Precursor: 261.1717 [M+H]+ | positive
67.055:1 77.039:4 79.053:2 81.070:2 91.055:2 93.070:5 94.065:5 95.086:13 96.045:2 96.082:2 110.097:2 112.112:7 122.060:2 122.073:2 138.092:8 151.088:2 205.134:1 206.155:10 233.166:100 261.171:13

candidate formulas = C14H20N4O (+2.7 ppm), C12H25N2O2P (-3.6 ppm), C14H28S2 (+4.5 ppm); 8 CHNOPSFCl formulas within 10 ppm
formula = C14H20N4O
fragments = 138.092 C8H12NO+; 112.112 C7H14N+; 95.086 C7H11+
smiles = O=C(C1CCc2[nH]nnc2C1)N1CC(C2CCC2)C1
instrument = Bruker timsTOF Pro 2
collision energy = 20/40/60 eV combined
ccs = 168.7
